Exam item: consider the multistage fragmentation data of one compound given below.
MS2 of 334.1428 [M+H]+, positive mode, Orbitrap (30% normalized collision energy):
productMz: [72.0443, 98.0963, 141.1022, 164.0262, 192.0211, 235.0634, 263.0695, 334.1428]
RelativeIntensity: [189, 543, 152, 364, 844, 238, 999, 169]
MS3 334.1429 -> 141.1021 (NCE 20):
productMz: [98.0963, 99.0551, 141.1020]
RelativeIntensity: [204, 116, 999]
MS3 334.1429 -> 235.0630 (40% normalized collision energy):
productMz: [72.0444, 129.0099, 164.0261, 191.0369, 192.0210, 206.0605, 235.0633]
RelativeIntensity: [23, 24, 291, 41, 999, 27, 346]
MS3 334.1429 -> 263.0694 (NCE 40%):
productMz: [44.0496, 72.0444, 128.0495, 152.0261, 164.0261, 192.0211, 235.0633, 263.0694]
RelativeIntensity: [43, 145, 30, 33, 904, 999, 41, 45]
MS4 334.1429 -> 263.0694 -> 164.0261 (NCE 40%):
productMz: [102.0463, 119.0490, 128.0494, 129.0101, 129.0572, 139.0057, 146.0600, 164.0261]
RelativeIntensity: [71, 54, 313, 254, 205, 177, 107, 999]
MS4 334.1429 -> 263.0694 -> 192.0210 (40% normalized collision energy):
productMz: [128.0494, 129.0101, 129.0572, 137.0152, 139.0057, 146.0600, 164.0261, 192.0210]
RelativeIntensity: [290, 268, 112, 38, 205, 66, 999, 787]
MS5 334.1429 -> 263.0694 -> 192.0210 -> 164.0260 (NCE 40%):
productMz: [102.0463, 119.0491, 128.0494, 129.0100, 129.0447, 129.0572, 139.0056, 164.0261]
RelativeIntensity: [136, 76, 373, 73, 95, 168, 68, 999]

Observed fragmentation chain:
C16H21ClN5O+ -(C9H8ClN3)-> C7H13N2O+
C16H21ClN5O+ -(C4H9N)-> C12H12ClN4O+
1. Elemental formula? C16H20ClN5O
2. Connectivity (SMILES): C1CCCN1CCNC(=O)c1nnn(-c2cccc(Cl)c2)c1C
